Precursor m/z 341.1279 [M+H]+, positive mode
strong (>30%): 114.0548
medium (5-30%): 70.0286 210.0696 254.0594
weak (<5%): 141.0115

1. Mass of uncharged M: 340.1205
2. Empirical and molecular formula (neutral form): C14H20N4O4S
3. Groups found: imide, urea, morpholine, thiazole
4. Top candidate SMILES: Cc1cnc(N(C(=O)N2CCOCC2)C(=O)N2CCOCC2)s1
5. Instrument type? Orbitrap ID-X
6. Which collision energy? NCE 30%
